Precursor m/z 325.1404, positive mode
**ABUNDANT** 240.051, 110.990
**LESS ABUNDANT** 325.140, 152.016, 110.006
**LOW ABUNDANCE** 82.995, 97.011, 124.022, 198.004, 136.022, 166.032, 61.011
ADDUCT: [M+H]+
CANDIDATE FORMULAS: C16H24N2OS2 (+0.4 ppm), C13H20ClF3N4 (+0.8 ppm), C8H18ClFN10O (-2.0 ppm), C10H21ClF4N4O (-2.7 ppm), C13H25FN2O2S2 (-3.2 ppm); 24 CHNOPSFCl formulas within 5 ppm
FORMULA: C16H24N2OS2
FRAGMENTS: 240.051 C11H14NOS2+, 152.016 C7H6NOS+, 110.990 C5H3OS+, 110.006 C5H4NS+, 82.995 C4H3S+
SMILES: O=C(c1cccs1)N1CCCSCC1CN1CCCCC1
INSTRUMENT: Orbitrap ID-X, MSn scans merged into one pseudo-MS2
COLLISION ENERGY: NCE 20/30/40/60 merged
